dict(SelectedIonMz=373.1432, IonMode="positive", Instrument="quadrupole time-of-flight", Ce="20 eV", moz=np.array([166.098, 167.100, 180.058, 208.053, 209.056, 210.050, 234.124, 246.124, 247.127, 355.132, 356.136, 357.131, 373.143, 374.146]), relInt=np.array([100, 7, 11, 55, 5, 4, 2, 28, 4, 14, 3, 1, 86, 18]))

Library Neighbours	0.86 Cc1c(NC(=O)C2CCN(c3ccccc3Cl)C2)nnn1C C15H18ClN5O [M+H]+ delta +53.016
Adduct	[M+H]+
Formula	C19H21ClN4O2
Smiles	CN(C)C(=O)c1ccnc(NC(=O)C2CCN(c3ccccc3Cl)C2)c1
